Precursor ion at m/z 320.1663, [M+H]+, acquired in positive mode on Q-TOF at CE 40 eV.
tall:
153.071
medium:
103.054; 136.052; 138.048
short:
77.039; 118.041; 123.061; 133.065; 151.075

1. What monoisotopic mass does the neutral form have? 319.1584
2. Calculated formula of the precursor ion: C18H23FNO3+
3. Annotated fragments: 153.071 C9H10FO+, 138.048 C8H7FO+, 136.052 C8H8O2+, 133.065 C9H9O+, 103.054 C8H7+
4. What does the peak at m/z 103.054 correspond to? C8H7+
5. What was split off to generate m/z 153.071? C9H13NO2
6. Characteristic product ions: 77.039 = phenyl
7. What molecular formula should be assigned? C18H22FNO3
8. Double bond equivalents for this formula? 8
9. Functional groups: methoxy; secondary amine; benzene ring; aryl fluoride
10. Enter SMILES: N(Cc1cccc(OC)c1OC)C(C)c1ccc(OC)cc1F
